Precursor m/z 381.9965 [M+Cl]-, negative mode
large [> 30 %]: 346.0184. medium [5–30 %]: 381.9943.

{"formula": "C15H14BrN3O2", "groups": "amide, benzene ring, pyridine, aryl bromide", "smiles": "O=C(NCCNC(=O)c1ccncc1)c1ccccc1Br", "name": "N-{2-[(2-bromobenzoyl)amino]ethyl}isonicotinamide", "instrument": "Orbitrap ID-X", "collision_energy": "NCE 20%"}
